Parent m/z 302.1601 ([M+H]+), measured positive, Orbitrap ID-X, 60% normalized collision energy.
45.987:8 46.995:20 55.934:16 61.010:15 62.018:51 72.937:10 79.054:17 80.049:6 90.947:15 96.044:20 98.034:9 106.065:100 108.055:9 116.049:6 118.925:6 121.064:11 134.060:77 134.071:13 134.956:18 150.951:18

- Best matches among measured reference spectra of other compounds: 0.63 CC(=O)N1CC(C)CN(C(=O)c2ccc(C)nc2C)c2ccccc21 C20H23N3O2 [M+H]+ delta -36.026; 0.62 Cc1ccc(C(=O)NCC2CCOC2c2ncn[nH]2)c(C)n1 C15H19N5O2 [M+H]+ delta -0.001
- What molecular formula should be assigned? C15H19N5O2
- Formula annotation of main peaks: 134.071 C7H8N3+, 134.060 C8H8NO+, 116.049 C8H6N+, 108.055 C5H6N3+, 106.065 C7H8N+, 98.034 C3H4N3O+, 96.044 C5H6NO+, 80.049 C5H6N+
- Double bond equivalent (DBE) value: 9
- SMILES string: CCc1cnccc1C(=O)NCC1CCC(c2ncn[nH]2)O1
